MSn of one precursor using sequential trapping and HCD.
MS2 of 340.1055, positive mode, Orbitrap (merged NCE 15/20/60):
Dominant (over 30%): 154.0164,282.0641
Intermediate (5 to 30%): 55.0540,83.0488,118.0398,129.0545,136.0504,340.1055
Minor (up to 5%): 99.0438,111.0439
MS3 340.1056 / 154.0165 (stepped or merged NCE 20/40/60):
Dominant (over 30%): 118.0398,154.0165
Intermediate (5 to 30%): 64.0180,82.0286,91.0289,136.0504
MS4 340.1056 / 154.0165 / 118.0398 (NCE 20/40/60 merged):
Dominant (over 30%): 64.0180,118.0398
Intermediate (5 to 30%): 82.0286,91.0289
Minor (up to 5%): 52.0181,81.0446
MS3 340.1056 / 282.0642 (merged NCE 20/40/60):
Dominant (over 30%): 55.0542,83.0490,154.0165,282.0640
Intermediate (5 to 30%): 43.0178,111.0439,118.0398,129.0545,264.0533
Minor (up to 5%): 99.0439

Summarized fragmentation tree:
C15H19ClN3O4+, minus C9H14O4 gives C6H5ClN3+, minus ClH gives C6H4N3+
C15H19ClN3O4+, minus C3H6O gives C12H13ClN3O3+
{"adduct": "[M+H]+", "formula": "C15H18ClN3O4", "smiles": "CC1(C)OC2C(n3ccc4c(Cl)ncnc43)OC(CO)C2(C)O1"}
